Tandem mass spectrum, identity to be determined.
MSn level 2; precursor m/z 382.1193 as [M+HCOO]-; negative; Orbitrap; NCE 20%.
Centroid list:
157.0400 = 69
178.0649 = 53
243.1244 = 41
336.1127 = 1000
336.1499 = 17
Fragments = 336.1127 C14H18N5O3S-, 178.0649 C5H12N3O2S-
Formula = C14H19N5O3S
Rdbe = 8
Groups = amide, sulfonamide, pyridine, piperazine
Smiles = CNS(=O)(=O)N1CCN(C(=O)Cc2c[nH]c3ncccc23)CC1
